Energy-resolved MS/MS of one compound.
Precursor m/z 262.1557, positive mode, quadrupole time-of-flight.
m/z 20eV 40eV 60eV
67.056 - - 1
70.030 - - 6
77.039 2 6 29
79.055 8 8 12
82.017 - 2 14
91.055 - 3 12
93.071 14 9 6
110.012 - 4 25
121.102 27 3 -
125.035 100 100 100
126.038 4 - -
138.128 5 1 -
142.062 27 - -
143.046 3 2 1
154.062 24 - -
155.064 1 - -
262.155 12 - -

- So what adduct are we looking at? [M+H]+
- Exercise: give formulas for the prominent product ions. 154.062 C6H8N3O2+, 142.062 C5H8N3O2+, 125.035 C5H5N2O2+, 121.102 C9H13+, 110.012 C4H2N2O2+, 93.071 C7H9+, 91.055 C7H7+, 82.017 C3H2N2O+
- Predicted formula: C14H19N3O2
- Structure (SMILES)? COc1cc(C(=O)N2CC3(CCC3)C2C2CC2)n[nH]1
